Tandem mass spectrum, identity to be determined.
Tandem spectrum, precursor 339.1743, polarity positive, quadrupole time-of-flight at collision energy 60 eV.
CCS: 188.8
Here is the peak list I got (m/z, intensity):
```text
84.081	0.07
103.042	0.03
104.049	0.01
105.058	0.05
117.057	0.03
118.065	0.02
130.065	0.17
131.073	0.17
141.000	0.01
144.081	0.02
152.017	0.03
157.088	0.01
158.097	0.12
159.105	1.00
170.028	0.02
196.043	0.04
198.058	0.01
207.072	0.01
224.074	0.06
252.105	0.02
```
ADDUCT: [M+H]+
FORMULA: C17H26N2O3S
SMILES: CCCC(=O)NC1CCCN(c2ccc(S(=O)(=O)CC)cc2)C1
NAME: N-{1-[4-(ethanesulfonyl)phenyl]piperidin-3-yl}butanamide
